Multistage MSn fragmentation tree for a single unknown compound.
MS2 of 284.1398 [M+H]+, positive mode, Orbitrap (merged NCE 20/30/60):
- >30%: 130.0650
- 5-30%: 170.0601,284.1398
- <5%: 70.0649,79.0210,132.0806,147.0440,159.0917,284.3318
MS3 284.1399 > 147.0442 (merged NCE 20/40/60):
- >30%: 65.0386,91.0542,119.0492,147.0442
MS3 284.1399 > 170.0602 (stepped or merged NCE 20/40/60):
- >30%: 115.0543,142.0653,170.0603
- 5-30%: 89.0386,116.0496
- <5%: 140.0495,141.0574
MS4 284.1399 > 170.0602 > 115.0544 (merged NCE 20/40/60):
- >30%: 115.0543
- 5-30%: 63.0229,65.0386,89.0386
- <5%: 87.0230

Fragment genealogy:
C16H18N3O2+ -(C5H10N2O)-> C11H8NO+ -(C2HNO)-> C9H7+
- Formula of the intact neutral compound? C16H17N3O2
- Please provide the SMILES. C1(Cc2c[nH]c3ccccc23)NC(=O)C2CCCN2C1=O
